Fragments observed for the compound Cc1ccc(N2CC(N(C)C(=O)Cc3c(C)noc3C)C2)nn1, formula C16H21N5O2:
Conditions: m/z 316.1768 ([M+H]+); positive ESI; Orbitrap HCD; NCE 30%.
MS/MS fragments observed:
  316.1771; 44% C16H22N5O2+
  232.1325; 7%
  179.1294; 7% C9H15N4+
  148.0866; 100% C8H10N3+
